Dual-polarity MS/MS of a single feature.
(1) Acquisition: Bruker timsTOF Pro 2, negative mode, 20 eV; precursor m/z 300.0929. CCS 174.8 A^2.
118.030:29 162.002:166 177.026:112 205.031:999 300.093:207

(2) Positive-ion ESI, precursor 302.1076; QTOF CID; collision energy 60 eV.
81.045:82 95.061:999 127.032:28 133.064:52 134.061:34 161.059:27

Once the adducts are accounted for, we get 301.1002 from 300.0929 as [M-H]-; 301.1003 from 302.1076 as [M+H]+.
Question: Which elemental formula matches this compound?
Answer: C14H15N5OS
Question: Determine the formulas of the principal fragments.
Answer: from the [M+H]+ precursor, 95.061 C5H7N2+, 81.045 C4H5N2+
Question: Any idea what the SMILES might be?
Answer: c1(SCc2nccn2C)nnc(-c2ccc(OC)cc2)[nH]1
Question: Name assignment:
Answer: 3-(4-methoxyphenyl)-5-{[(1-methyl-1H-imidazol-2-yl)methyl]sulfanyl}-4H-1,2,4-triazole
